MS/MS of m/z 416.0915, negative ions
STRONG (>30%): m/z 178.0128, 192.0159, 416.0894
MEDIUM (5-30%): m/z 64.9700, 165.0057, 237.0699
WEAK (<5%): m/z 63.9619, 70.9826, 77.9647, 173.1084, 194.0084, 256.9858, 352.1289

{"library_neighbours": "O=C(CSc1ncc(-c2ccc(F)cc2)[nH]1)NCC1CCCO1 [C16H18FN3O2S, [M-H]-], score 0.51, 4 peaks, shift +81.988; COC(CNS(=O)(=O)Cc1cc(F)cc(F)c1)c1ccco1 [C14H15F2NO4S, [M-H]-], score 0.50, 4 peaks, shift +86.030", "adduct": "[M-H]-", "neutral_mass": "417.0981", "candidate_formulas": "C13H25F5NO2PS2 (+0.8 ppm), C20H20FN3O2S2 (+1.6 ppm), C13H21ClFN3O9 (+9.0 ppm), C16H23N3O6S2 (-9.7 ppm); 216 CHNOPSFCl formulas within 10 ppm", "formula": "C20H20FN3O2S2", "precursor_ion": "C20H19FN3O2S2-", "fragments": "256.9858 C9H6FN2O2S2-; 237.0699 C11H13N2O2S-; 173.1084 C11H13N2-; 70.9826 C2HNS-; 64.9700 HO2S-", "smiles": "c1cccc(N2CCC(CNS(=O)(=O)c3csc(-c4ccc(F)cc4)n3)C2)c1", "instrument": "Bruker timsTOF Pro 2", "collision_energy": "40 eV", "ccs": "200.7"}
